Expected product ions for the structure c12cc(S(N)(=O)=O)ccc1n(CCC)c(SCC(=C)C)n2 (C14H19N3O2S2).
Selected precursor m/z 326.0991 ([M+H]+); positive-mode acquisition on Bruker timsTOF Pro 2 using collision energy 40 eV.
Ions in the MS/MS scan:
149.018 (14), 158.085 (4, C10H10N2+), 165.013 (4), 165.037 (4), 166.020 (3), 189.049 (4, C10H9N2S+), 191.064 (4, C10H11N2S+), 203.065 (3, C11H11N2S+), 204.072 (5, C11H12N2S+), 212.979 (7, C7H5N2O2S2+), 228.998 (100, C7H7N3O2S2+), 230.995 (12), 238.065 (55, C10H12N3O2S+), 240.062 (4, C10H14N3S2+), 243.013 (7, C8H9N3O2S2+), 270.037 (10, C10H12N3O2S2+), 271.043 (6, C10H13N3O2S2+), 272.052 (3, C10H14N3O2S2+), 284.052 (11, C11H14N3O2S2+), 326.099 (6, C14H20N3O2S2+)
